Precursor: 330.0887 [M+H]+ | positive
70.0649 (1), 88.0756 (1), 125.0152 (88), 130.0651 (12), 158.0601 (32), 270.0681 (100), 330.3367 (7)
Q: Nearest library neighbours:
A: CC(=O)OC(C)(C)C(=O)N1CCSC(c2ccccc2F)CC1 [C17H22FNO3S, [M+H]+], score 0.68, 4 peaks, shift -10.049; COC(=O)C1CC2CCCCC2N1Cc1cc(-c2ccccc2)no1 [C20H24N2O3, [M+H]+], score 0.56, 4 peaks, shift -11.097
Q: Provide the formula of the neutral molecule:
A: C18H16ClNO3
Q: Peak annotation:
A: 270.0681 C16H13ClNO+; 158.0601 C10H8NO+; 130.0651 C9H8N+; 125.0152 C7H6Cl+
Q: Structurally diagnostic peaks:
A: 125.0152 = chlorobenzyl
Q: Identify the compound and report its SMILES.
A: CC(=O)CC1(O)C(=O)N(Cc2ccccc2Cl)c2ccccc21
Q: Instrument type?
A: Orbitrap ID-X
Q: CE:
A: stepped or merged NCE 20/30/60
